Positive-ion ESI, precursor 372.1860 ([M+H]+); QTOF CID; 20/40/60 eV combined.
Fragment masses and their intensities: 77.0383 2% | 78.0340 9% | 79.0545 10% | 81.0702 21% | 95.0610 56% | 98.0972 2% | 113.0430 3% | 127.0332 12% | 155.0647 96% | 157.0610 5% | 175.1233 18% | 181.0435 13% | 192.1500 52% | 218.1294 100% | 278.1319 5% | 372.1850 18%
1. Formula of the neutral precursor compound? C19H25N5OS
2. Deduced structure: C(=O)(Nc1nc2c(s1)CCCC2)NC1CCC(Nc2ccccn2)CC1
3. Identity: 1-[(1r,4r)-4-[(pyridin-2-yl)amino]cyclohexyl]-3-(4,5,6,7-tetrahydro-1,3-benzothiazol-2-yl)urea
